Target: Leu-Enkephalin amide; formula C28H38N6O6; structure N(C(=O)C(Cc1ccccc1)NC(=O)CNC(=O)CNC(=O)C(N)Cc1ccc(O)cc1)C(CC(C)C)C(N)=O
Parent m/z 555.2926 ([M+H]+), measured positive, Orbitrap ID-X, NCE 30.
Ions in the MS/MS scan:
# HIGH (over 30%)
278.114 [C13H16N3O4+], 120.080 [C8H10N+], 136.075 [C8H10NO+], 262.119 [C13H16N3O3+], 86.096 [C5H12N+], 221.092 [C11H13N2O3+]
# MID (5 to 30%)
177.102 [C10H13N2O+], 397.187 [C21H25N4O4+], 233.165 [C14H21N2O+], 205.097 [C11H13N2O2+], 234.124 [C12H16N3O2+], 131.118 [C6H15N2O+]
